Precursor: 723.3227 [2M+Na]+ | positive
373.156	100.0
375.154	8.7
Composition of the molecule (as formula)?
C18H26N2O3S
MS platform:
Bruker timsTOF Pro 2
Which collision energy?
20 eV
Collision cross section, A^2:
268.8
